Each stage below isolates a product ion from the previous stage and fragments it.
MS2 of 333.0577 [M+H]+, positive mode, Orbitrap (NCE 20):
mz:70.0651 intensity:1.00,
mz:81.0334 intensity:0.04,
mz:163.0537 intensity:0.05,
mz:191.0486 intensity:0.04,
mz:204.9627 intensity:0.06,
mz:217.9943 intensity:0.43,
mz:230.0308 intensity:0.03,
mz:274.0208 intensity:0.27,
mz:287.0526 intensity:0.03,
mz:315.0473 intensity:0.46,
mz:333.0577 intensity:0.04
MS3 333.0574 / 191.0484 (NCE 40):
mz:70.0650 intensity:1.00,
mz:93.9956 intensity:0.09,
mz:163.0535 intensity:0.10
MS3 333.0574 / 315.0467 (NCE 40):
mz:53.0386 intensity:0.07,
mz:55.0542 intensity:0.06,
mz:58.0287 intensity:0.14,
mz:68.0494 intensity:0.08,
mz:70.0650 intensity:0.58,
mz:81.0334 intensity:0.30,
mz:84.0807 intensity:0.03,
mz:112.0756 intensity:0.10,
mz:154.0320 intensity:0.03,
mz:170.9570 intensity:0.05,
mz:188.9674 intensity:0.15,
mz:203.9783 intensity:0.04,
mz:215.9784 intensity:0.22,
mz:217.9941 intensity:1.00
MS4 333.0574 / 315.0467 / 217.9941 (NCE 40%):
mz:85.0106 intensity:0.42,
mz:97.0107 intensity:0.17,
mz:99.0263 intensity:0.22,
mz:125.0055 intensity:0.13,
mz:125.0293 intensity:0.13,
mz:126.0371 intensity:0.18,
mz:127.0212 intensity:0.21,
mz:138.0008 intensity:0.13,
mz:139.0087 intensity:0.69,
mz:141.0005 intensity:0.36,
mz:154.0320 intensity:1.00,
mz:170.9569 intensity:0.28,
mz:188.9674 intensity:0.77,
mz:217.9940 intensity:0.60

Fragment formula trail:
C12H17N2O5S2+, minus C6H6O2S gives C6H11N2O3S+
C12H17N2O5S2+, minus H2O gives C12H15N2O4S2+, minus C5H7NO gives C7H8NO3S2+
formula	C12H16N2O5S2
smiles	CNC(=O)C1CCCN1S(=O)(=O)c1c(C)csc1C(=O)O
